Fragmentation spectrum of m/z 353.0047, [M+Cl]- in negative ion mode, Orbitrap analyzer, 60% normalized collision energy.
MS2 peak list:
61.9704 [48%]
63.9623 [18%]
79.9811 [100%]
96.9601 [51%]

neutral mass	318.0354
formula	C11H12ClFN4O2S
precursor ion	C11H12Cl2FN4O2S-
rdbe	7
smiles	NS(=O)(=O)CCc1cn(Cc2ccc(F)c(Cl)c2)nn1
